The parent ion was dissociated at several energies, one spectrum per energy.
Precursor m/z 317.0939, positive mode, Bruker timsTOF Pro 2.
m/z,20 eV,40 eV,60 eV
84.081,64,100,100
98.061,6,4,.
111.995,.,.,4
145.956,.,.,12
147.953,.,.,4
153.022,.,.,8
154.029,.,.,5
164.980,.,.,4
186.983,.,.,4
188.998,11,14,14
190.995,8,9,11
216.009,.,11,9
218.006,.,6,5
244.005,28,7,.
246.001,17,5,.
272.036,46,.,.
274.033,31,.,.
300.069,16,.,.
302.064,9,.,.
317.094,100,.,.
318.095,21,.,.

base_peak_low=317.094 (C13H19Cl2N4O+); base_peak_high=84.081 (C5H10N+)
Adduct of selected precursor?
[M+H]+
Top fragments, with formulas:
300.069 C13H16Cl2N3O+, 272.036 C11H12Cl2N3O+, 244.005 C9H8Cl2N3O+, 216.009 C8H8Cl2N3+, 188.998 C7H7Cl2N2+, 145.956 C5H2Cl2N+, 84.081 C5H10N+
Best-fit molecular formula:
C13H18Cl2N4O
Compound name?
N-{2-[(3,5-dichloropyridin-2-yl)amino]ethyl}-1-ethylazetidine-2-carboxamide
In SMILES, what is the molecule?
CCN1CCC1C(=O)NCCNc1ncc(Cl)cc1Cl
